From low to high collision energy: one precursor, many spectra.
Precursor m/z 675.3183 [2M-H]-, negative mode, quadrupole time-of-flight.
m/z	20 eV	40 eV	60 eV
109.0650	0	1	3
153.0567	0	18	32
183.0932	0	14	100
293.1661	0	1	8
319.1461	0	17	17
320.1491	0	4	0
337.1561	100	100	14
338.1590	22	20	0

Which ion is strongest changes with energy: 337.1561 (C20H21N2O3-) at the low end, 183.0932 (C12H11N2-) at the high end.
Formula: C20H22N2O3
Smiles: Cc1ccc(-c2ccncc2)cc1NC(=O)CC1(C(=O)O)CCCC1
Name: 1-({[2-methyl-5-(pyridin-4-yl)phenyl]carbamoyl}methyl)cyclopentane-1-carboxylic acid
